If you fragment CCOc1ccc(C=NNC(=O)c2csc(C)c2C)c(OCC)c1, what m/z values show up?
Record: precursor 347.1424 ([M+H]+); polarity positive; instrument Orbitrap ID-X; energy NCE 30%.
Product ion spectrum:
strong (>30%): 139.0211 164.0704 347.1418
medium (5-30%): 136.0392 151.0751 181.0429 192.1016 235.1076
